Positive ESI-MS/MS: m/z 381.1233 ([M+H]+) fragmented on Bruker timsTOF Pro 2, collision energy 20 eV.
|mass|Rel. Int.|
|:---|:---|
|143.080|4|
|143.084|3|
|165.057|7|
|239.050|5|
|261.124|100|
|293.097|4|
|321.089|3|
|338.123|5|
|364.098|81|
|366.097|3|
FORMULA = C16H20N4O5S
NEUTRAL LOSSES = CH3 (a methyl radical) to 366.097, H3N (ammonia) to 364.098
SMILES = COc1cc(OC)cc(-c2nnc(SC(C(=O)NC(N)=O)C(C)C)o2)c1
NAME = (2-{[5-(3,5-dimethoxyphenyl)-1,3,4-oxadiazol-2-yl]sulfanyl}-3-methylbutanoyl)urea
